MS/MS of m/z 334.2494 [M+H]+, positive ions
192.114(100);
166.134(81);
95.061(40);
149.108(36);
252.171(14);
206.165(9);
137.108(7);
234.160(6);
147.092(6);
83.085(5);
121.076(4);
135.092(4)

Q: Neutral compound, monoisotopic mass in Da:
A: 333.2416
Q: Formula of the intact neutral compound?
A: C19H31N3O2
Q: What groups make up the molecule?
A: amide; pyrrolidine; pyrazole
Q: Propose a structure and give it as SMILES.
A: CCC(OC1CCCCC1)C(=O)N1CCC(Cc2cnn(C)c2)C1
Q: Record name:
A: 2-(cyclohexyloxy)-1-{3-[(1-methyl-1H-pyrazol-4-yl)methyl]pyrrolidin-1-yl}butan-1-one
Q: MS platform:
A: Bruker timsTOF Pro 2
Q: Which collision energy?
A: 40 eV
Q: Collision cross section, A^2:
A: 179.1
